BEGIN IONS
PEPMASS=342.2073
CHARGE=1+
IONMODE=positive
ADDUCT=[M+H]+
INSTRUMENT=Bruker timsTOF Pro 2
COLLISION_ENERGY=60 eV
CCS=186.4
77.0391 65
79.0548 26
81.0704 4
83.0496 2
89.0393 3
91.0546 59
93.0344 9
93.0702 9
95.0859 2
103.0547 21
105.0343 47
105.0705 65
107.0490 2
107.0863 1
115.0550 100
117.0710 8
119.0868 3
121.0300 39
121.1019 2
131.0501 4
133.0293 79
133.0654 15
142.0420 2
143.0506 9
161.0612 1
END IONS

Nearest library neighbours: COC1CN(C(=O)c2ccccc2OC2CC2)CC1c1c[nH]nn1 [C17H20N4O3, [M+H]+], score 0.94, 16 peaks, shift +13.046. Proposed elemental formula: C21H27NO3. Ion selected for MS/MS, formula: C21H28NO3+. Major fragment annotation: 133.0293 C8H5O2+, 115.0550 C9H7+, 105.0705 C8H9+. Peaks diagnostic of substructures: 105.0343 = benzoyl, 77.0391 = phenyl. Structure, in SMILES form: O=C(c1ccccc1OC1CC1)N1CC2(CCC2)C1C1CCOCC1.
